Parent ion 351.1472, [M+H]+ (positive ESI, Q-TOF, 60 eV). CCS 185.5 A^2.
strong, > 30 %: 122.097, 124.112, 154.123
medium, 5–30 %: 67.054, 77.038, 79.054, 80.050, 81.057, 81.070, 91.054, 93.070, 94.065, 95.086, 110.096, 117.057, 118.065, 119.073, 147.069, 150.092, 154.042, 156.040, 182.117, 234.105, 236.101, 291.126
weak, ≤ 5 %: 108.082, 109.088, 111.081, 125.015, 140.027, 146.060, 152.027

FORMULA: C18H23ClN2O3
GROUPS: ester, amide, methoxy, tertiary amine, benzene ring, pyrrolidine, aryl chloride
SMILES: O=C(OC)C1C2CCCC2CN1CC(=O)Nc1ccc(Cl)cc1C
